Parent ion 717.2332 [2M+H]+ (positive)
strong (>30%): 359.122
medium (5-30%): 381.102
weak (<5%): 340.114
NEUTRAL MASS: 358.1129
FORMULA: C19H16F2N2O3
RDBE: 12
INSTRUMENT: Bruker timsTOF Pro 2
COLLISION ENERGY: 20 eV
CCS: 246.1
